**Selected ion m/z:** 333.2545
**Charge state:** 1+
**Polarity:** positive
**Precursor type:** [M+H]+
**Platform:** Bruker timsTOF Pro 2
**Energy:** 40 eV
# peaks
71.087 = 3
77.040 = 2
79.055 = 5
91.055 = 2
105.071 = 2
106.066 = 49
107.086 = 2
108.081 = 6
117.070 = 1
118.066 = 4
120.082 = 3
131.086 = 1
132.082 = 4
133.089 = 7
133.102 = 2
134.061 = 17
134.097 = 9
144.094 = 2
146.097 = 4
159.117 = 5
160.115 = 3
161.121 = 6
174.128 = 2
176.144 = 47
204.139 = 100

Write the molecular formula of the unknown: C20H32N2O2
Which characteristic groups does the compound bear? amide, aniline nitrogen, benzene ring
Inferred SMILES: CC(C)C(C)Nc1cccc(C(=O)NC(C)C2CCCOC2)c1C
